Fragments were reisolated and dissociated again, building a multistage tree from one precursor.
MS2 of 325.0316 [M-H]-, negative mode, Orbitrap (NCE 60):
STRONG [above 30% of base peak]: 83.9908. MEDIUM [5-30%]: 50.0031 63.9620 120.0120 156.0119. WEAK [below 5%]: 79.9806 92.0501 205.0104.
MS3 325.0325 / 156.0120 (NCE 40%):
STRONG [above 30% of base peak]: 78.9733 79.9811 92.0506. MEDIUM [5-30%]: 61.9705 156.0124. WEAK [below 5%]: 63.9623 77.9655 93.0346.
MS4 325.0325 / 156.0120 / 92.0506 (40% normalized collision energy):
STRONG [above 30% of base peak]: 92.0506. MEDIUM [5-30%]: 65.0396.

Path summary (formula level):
C13H13N2O4S2-, minus C7H7NO2S gives C6H6NO2S-
FORMULA: C13H14N2O4S2
SMILES: CC(C)(NS(=O)(=O)c1cccc(C(=O)O)c1)c1nccs1
